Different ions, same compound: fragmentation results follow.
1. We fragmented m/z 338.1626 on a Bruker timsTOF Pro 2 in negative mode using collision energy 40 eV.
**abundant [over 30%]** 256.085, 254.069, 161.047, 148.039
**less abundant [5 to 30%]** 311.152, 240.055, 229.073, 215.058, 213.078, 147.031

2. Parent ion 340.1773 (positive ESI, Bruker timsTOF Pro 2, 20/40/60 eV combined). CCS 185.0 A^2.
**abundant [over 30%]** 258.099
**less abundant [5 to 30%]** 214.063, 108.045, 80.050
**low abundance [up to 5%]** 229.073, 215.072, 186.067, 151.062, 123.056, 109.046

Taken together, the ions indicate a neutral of 339.1699 from 338.1626 as [M-H]-, 339.1700 from 340.1773 as [M+H]+.
Give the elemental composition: C18H21N5O2
Label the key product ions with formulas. from the [M+H]+ precursor, 258.099 C12H12N5O2+; 123.056 C6H7N2O+; 108.045 C6H6NO+; 80.050 C5H6N+
Can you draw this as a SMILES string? Cc1noc2ncnc(NCc3ccnc(OC4CCCCC4)c3)c12
